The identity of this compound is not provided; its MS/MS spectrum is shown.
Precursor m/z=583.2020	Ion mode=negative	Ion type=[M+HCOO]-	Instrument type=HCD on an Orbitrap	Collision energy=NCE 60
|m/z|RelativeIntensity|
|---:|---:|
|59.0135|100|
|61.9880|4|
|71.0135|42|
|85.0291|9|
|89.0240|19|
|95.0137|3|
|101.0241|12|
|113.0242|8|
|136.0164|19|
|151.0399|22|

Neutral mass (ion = [M+HCOO]-): 583.2020 - 44.9982 = 538.2038 Da.
Note: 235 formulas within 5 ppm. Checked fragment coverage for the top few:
C31H30N4O3S -0.1 ppm, 100%
C23H26N10O6 +0.2 ppm, 100%
C26H34O12 -2.3 ppm, 98%
Coverage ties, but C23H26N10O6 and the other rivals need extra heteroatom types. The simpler C26H34O12 is right (-2.3 ppm; RDBE 10).
Peak-by-peak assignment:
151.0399 C8H7O3-, loss of C19H28O11
136.0164 C7H4O3-, loss of C20H31O11
101.0241 C4H5O3-, loss of C23H30O11
89.0240 C3H5O3-, loss of C24H30O11
85.0291 C4H5O2-, loss of C23H30O12
71.0135 C3H3O2-, loss of C24H32O12
59.0135 C2H3O2-, loss of C25H32O12; acetate or sugar cross-ring ion
The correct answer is Tanegoside (Not validated), C26H34O12, SMILES c1c(C(OC2OC(CO)C(O)C(O)C2O)C2COC(c3ccc(O)c(OC)c3)C2CO)ccc(O)c1OC.
